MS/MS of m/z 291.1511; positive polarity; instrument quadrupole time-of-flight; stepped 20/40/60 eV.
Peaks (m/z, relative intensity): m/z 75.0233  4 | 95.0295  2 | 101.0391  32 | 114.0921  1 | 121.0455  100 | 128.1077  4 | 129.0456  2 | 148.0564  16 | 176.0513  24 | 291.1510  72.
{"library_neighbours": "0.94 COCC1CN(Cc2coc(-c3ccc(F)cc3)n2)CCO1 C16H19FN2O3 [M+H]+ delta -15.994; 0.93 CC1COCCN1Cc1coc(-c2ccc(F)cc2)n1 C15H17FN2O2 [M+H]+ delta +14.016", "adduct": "[M+H]+", "candidate_formulas": "C11H22F4N2S (-0.5 ppm), C16H19FN2O2 (+2.6 ppm), C11H22N4O3S (+8.8 ppm), C13H23FN2O2S (-9.0 ppm); 20 CHNOPSFCl formulas within 10 ppm", "formula": "C16H19FN2O2", "fragments": "176.0513 C10H7FNO+; 148.0564 C9H7FN+; 128.1077 C7H14NO+; 75.0233 C6H3+", "rdbe": "8", "groups": "alcohol; tertiary amine; benzene ring; piperidine; aryl fluoride", "smiles": "OCC1CCN(Cc2coc(-c3ccc(F)cc3)n2)CC1"}
